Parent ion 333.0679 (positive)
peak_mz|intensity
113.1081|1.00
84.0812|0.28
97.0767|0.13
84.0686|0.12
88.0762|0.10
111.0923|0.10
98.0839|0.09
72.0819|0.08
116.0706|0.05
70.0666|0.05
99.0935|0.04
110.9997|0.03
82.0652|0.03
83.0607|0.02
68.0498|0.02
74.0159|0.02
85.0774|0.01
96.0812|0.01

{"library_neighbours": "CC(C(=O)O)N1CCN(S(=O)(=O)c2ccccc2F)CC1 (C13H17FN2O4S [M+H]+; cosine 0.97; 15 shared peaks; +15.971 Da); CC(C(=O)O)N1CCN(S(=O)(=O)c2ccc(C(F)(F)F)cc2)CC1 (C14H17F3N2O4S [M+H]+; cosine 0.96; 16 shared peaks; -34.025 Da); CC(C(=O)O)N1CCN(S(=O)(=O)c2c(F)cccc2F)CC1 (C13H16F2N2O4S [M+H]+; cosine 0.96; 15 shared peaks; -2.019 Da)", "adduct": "[M+H]+", "formula": "C13H17ClN2O4S", "groups": "carboxylic acid; tertiary amine; sulfonamide; benzene ring; piperazine; aryl chloride", "smiles": "CC(C(=O)O)N1CCN(S(=O)(=O)c2ccc(Cl)cc2)CC1", "name": "2-[4-(4-chlorobenzenesulfonyl)piperazin-1-yl]propanoic acid", "instrument": "Bruker timsTOF Pro 2", "collision_energy": "60 eV", "ccs": "173.4"}
